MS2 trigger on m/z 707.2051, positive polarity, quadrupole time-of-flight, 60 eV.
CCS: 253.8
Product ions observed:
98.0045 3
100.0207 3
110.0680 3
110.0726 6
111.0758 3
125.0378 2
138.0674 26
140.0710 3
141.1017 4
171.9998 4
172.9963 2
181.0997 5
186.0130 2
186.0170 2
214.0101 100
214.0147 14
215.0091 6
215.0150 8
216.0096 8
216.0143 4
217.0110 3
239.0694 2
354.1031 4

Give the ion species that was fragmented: [2M+H]+
Proposed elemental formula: C14H19N5O2S2
MS2 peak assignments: 214.0101 C7H8N3OS2+, 171.9998 C5H6N3S2+, 141.1017 C7H13N2O+
Number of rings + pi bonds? 8
Suggested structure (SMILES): CC(C)(C)c1cc(NC(=O)CSc2nnc(NC3CC3)s2)on1
